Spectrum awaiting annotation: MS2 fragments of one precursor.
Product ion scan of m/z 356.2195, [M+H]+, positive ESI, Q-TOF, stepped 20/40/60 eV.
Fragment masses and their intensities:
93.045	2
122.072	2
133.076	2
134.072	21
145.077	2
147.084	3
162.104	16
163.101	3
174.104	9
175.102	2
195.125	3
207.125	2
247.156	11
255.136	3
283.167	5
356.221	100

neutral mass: 355.2121
precursor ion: C18H26N7O+
fragments: 283.167 C15H19N6+, 247.156 C13H19N4O+, 174.104 C10H12N3+, 162.104 C9H12N3+, 134.072 C7H8N3+
formula: C18H25N7O
rdbe: 10
groups: amide, aniline nitrogen, pyrrolidine, pyrimidine
smiles: C(=O)(c1nc(C)c(C)c(N2CCC(Nc3nccc(C)n3)C2)n1)N(C)C
